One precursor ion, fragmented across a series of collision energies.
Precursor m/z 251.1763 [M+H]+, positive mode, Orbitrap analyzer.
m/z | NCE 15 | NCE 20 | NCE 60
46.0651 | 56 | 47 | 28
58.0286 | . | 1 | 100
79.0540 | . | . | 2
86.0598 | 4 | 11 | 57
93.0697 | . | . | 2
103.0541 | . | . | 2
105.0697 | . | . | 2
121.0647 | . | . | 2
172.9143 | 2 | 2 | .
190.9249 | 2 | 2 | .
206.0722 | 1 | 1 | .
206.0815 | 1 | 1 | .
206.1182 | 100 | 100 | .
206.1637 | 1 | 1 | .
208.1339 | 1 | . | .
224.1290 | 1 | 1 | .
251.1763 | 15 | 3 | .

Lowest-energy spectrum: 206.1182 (C12H16NO2+) on top. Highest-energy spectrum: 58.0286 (C2H4NO+) on top.
Q: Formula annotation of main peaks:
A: 206.1182 C12H16NO2+, 86.0598 C4H8NO+, 58.0286 C2H4NO+, 46.0651 C2H8N+
Q: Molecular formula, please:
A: C14H22N2O2
Q: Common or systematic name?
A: rivastigmine
Q: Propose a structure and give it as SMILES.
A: CCN(C)C(=O)Oc1cccc(C(C)N(C)C)c1
